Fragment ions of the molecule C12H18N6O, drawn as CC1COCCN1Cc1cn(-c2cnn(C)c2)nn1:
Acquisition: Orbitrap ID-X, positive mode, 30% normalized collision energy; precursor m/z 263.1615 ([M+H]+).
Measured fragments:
42.0337 (10) = C2H4N+;
66.0335 (12) = C4H4N+;
80.0492 (7) = C5H6N+;
93.0444 (8);
102.0910 (9) = C5H12NO+;
107.0601 (46);
108.0553 (3) = C5H6N3+;
114.0910 (31) = C6H12NO+;
128.1067 (7);
134.0709 (100) = C7H8N3+;
138.0910 (5);
151.0752 (3)
